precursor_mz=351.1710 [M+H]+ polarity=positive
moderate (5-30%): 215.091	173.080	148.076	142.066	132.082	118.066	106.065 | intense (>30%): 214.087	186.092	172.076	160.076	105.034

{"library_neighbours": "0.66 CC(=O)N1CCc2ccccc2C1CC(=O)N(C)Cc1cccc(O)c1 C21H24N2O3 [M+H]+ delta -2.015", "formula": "C21H22N2O3", "fragments": "214.087 C13H12NO2+, 186.092 C12H12NO+, 172.076 C11H10NO+, 160.076 C10H10NO+, 148.076 C9H10NO+, 132.082 C9H10N+, 106.065 C7H8N+, 105.034 C7H5O+", "groups": "amide, methoxy, benzene ring", "smiles": "COCc1ccccc1NC(=O)CCCc1ncc(-c2ccccc2)o1", "instrument": "Bruker timsTOF Pro 2", "collision_energy": "40 eV", "ccs": "192.5"}
